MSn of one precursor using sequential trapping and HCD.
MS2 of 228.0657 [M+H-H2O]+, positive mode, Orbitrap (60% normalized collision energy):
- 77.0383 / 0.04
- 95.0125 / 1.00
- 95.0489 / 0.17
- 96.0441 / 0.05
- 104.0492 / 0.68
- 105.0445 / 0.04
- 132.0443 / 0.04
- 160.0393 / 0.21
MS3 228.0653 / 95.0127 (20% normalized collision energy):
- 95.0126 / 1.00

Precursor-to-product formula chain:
C13H10NO3+, minus C8H7NO gives C5H3O2+
{"formula": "C13H11NO4", "smiles": "Cc1cccc(C(=O)O)c1NC(=O)c1ccco1"}
